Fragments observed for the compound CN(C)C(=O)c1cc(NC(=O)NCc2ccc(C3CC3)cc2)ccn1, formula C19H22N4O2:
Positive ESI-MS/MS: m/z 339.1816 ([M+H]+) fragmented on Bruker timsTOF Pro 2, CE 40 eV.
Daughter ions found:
TALL (30-100%): 166.099	121.040	93.045
MEDIUM (5-30%): 192.078	147.020	131.086	119.025	111.056
SHORT (0-5%): 266.130	223.123	139.051	137.036	91.055
CCS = 188.2
